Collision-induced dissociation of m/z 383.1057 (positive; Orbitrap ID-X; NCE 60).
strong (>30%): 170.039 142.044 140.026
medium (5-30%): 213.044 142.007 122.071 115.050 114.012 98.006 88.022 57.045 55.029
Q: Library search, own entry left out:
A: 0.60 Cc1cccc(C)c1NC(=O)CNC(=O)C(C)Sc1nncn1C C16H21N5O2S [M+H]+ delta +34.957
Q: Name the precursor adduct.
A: [M+H]+
Q: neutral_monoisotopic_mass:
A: 382.0979
Q: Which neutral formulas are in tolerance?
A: C15H19ClN6O2S (+1.4 ppm), C15H18F4N2O3S (+2.6 ppm), C21H19FN2S2 (+2.8 ppm), C10H20Cl2N10S (+3.7 ppm); 82 CHNOPSFCl formulas within 5 ppm
Q: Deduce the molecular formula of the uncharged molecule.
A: C15H19ClN6O2S
Q: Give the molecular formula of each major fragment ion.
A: 170.039 C6H8N3OS+, 142.044 C5H8N3S+, 140.026 C7H7ClN+, 115.050 C4H7N2O2+, 55.029 C2H3N2+
Q: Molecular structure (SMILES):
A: Clc1cccc(NCc2nnc(SCC(=O)NC(=O)NC)n2CC)c1
